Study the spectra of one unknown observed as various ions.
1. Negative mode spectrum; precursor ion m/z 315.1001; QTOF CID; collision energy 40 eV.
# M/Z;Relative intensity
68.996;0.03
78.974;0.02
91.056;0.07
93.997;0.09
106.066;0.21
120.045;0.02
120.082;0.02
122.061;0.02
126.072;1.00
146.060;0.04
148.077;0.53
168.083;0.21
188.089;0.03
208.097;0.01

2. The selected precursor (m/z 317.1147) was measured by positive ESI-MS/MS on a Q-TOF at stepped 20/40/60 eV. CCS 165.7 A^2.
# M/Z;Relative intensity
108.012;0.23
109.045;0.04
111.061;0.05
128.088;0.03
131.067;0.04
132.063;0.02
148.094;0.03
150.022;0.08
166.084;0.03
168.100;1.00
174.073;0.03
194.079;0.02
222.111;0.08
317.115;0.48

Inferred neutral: 316.1074 from 315.1001 as [M-H]-; 316.1074 from 317.1147 as [M+H]+
Formula	C11H19F3N2O3S
Fragments	from the [M+H]+ precursor, 222.111 C10H15F3NO+; 168.100 C7H13F3N+; 150.022 C4H8NO3S+; 111.061 C7H8F+; 108.012 C2H6NO2S+
Smiles	CC1C(C(F)(F)F)CCCN1C(=O)CCNS(C)(=O)=O
Name	N-{3-[2-methyl-3-(trifluoromethyl)piperidin-1-yl]-3-oxopropyl}methanesulfonamide
